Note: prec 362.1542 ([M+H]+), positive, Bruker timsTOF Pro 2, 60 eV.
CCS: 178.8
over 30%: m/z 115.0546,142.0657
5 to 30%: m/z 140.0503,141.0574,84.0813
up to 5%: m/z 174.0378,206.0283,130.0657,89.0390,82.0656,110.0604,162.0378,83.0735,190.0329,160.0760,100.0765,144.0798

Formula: C18H23N3O3S
Name: N,N-dimethyl-1-[(3-methylquinolin-8-yl)sulfonyl]piperidine-3-carboxamide
Smiles: Cc1cnc2c(S(=O)(=O)N3CCCC(C(=O)N(C)C)C3)cccc2c1
